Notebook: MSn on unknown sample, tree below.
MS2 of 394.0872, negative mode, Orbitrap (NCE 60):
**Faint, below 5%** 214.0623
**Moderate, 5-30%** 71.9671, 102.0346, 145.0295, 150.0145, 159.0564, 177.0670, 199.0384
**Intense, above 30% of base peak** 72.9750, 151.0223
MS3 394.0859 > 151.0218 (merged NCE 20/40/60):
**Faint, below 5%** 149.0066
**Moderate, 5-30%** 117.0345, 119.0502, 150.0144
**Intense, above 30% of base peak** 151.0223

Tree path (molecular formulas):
C20H16N3O4S- -(C12H9N3O3)-> C8H7OS-
Q: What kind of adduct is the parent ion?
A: [M-H]-
Q: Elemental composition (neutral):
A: C20H17N3O4S
Q: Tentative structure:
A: c1(OCc2nc3ccccc3c(=O)n2C)ccc(CC2SC(=O)NC2=O)cc1
Q: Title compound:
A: Balaglitazone
